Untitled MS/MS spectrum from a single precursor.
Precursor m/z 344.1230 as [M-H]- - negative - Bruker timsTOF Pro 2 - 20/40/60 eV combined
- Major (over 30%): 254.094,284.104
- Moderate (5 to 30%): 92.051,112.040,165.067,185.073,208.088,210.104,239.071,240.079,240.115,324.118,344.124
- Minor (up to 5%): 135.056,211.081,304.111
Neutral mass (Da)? 345.1300
Looking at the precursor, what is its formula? C15H17F3N3O3-
Assign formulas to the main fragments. 324.118 C15H16F2N3O3-, 304.111 C15H15FN3O3-, 284.104 C15H14N3O3-, 185.073 C8H10FN2O2-, 165.067 C8H9N2O2-, 135.056 C7H7N2O-, 112.040 C5H6NO2-, 92.051 C6H6N-
Any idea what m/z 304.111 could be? C15H15FN3O3-
Which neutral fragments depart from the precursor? FH (hydrogen fluoride) to 324.118
What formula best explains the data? C15H18F3N3O3
Anyone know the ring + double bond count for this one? 7
Detected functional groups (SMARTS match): amide; tertiary amine; benzene ring; morpholine; trifluoromethyl
Please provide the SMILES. C(F)(F)(F)CN1CCOCC1C(=O)NCC(=O)Nc1ccccc1
